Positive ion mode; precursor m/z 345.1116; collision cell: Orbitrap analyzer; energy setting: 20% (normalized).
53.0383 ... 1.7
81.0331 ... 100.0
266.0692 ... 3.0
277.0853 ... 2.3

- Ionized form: [M+H]+
- Possible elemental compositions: C17H17ClN4O2 (+0.9 ppm), C14H17F5O4 (-1.1 ppm), C13H25ClO6S (-5.0 ppm); 48 CHNOPSFCl formulas within 5 ppm
- Composition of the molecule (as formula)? C17H17ClN4O2
- What's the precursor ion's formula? C17H18ClN4O2+
- Fragment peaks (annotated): 81.0331 C5H5O+
- 2D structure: CCCc1c(C(=O)NCc2ccco2)nnn1-c1ccc(Cl)cc1
